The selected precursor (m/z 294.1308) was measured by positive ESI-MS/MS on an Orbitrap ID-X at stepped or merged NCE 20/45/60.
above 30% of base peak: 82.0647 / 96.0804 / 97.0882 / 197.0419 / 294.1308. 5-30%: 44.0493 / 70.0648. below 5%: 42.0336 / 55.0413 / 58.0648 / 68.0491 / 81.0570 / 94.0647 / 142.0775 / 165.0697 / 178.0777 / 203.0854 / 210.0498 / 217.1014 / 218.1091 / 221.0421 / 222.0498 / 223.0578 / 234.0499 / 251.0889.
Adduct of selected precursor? [M+H]+. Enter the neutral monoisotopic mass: 293.1238. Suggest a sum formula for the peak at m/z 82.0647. C5H8N+. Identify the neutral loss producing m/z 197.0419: C6H11N. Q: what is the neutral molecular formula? C19H19NS. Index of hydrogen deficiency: 11. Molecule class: Organoheterocyclic compounds > Benzothiopyrans > 1-benzothiopyrans. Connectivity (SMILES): CN1CCC(=C2c3ccccc3Sc3ccccc32)CC1. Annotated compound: pimethixene.
